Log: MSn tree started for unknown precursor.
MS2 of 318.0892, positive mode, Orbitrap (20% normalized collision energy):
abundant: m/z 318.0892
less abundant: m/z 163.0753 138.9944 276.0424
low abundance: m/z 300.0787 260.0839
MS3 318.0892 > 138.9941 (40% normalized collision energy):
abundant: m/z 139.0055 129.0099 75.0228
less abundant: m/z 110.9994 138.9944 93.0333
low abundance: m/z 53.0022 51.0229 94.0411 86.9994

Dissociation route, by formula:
C17H17ClNO3+ -(C10H13NO2)-> C7H4ClO+
ADDUCT	[M+H]+
FORMULA	C17H16ClNO3
SMILES	CCCc1cc2c(cc1NC(=O)c1ccccc1Cl)OCO2
